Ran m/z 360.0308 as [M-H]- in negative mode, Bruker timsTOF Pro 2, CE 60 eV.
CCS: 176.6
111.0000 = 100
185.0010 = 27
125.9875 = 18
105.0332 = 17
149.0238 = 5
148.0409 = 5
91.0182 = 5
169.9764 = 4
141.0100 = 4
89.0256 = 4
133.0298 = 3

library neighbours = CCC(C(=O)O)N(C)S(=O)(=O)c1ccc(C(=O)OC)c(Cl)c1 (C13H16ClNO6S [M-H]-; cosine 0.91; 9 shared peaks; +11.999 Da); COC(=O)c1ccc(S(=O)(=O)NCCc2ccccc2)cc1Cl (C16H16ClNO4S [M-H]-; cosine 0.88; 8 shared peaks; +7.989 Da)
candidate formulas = C16H7N7O2S (-0.3 ppm), C14H16ClNO6S (-1.7 ppm), C11H17ClFNO7S (-4.9 ppm), C11H13ClFN7S2 (+9.5 ppm); 136 CHNOPSFCl formulas within 10 ppm
formula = C14H16ClNO6S
fragments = 111.0000 C6H4Cl-, 105.0332 C7H5O-, 91.0182 C6H3O-
rdbe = 7
name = 1-[3-chloro-4-(methoxycarbonyl)benzenesulfonyl]-2-methylpyrrolidine-2-carboxylic acid
smiles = COC(=O)c1ccc(S(=O)(=O)N2CCCC2(C)C(=O)O)cc1Cl
